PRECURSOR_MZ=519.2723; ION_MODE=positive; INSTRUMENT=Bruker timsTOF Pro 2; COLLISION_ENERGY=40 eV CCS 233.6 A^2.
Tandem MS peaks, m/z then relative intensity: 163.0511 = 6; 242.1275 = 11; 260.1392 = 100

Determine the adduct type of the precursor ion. [2M+H]+. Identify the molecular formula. C14H17N3O2. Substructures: amide; alcohol; benzene ring; imidazole. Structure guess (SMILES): O=C(NC1CCCC(O)C1)c1ccc2[nH]cnc2c1.
